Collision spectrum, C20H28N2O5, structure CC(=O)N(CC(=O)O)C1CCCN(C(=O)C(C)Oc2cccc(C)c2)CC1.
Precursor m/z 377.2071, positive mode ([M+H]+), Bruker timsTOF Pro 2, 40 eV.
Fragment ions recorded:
Intense: 98.0974 [C6H12N+]	135.0812 [C9H11O+]
Moderate: 91.0550 [C7H7+]	96.0812 [C6H10N+]	97.0889 [C6H11N+]	107.0862 [C8H11+]	124.1127 [C8H14N+]	152.1081 [C9H14NO+]	260.1656 [C16H22NO2+]
Faint: 81.0706 [C6H9+]	82.0659 [C5H8N+]	117.0708 [C9H9+]	171.1138 [C8H15N2O2+]	227.1399 [C11H19N2O3+]
CCS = 189.5
